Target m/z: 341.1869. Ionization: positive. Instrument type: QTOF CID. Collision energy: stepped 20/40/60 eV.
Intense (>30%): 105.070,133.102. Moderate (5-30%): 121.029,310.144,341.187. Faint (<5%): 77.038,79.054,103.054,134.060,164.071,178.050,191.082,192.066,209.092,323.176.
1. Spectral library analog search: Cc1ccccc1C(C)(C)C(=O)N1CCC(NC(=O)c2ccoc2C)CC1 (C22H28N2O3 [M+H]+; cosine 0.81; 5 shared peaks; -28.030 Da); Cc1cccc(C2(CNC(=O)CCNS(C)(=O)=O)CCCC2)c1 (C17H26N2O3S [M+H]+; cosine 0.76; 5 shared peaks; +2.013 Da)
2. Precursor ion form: [M+H]+
3. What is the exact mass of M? 340.1787
4. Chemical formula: C20H24N2O3
5. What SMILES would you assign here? CNC(=O)c1ccccc1OCC(=O)NC(C)Cc1ccccc1C
